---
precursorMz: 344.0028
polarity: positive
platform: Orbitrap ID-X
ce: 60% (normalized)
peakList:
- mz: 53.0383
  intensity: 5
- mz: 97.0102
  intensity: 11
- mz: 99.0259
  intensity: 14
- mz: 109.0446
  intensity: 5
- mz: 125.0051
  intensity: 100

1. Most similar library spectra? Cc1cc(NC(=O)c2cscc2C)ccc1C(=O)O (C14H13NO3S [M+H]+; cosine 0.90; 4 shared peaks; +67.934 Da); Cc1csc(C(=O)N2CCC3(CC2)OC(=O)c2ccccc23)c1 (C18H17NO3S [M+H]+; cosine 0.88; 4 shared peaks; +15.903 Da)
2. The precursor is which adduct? [M+H]+
3. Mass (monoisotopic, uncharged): 342.9949
4. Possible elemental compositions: C11H9F4NO3S2 (-1.4 ppm), C13H11Cl2N3O2S (+1.8 ppm), C9H9ClF3N5S2 (+4.4 ppm); 54 CHNOPSFCl formulas within 5 ppm
5. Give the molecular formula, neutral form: C13H11Cl2N3O2S
6. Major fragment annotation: 125.0051 C6H5OS+, 99.0259 C5H7S+, 97.0102 C5H5S+
7. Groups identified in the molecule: amide, urea, benzene ring, thiophene, aryl chloride
8. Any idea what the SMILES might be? N(NC(=O)c1sccc1C)C(=O)Nc1ccc(Cl)c(Cl)c1
